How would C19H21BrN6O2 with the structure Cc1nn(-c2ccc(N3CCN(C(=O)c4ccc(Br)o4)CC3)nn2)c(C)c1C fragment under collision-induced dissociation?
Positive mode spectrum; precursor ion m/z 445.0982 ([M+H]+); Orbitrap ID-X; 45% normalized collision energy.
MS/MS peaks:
# above 30% of base peak
172.9233, 230.1404, 445.0984
# 5-30%
111.0915, 215.9657, 241.9813, 299.1621, 402.0563
